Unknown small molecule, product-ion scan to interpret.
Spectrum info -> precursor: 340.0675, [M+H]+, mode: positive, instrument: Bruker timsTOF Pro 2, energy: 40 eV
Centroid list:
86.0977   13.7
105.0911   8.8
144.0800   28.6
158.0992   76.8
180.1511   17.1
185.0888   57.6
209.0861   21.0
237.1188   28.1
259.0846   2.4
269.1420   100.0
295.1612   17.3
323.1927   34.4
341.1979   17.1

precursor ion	C15H18NO4S2+
diagnostic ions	86.0977 = leucine/isoleucine immonium
formula	C15H17NO4S2
groups	carboxylic acid; sulfonamide; benzene ring; piperidine; thiophene
smiles	CC1CCCN(S(=O)(=O)c2csc3ccccc23)C1C(=O)O
name	1-(1-benzothiophene-3-sulfonyl)-3-methylpiperidine-2-carboxylic acid
